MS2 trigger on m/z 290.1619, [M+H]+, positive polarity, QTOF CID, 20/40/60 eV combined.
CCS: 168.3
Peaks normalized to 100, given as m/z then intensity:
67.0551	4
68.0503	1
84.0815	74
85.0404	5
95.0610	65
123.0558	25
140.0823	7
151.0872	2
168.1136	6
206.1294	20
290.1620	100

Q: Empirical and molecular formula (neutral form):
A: C14H19N5O2
Q: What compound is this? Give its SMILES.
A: Cn1nccc1CC(=O)NC1CCCC1Oc1cn[nH]c1
